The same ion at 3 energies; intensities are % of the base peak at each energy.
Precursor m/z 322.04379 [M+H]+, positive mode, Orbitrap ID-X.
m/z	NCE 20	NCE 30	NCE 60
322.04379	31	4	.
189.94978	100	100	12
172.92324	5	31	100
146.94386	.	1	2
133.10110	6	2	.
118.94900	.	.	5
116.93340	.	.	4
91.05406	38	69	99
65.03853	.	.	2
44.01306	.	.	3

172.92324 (C5H2BrO2+) becomes the base peak at high energy, while 189.94978 (C5H5BrNO2+) holds that role at low energy.
Give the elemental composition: C15H16BrNO2. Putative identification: 5-bromo-N-(4-phenylbutan-2-yl)furan-2-carboxamide. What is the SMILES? CC(CCc1ccccc1)NC(=O)c1ccc(Br)o1.
